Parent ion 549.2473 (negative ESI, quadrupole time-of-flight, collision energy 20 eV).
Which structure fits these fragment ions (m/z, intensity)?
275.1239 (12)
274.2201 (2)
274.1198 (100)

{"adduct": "[2M-H]-", "formula": "C14H17N3O3", "precursor_ion": "C28H33N6O6-"}
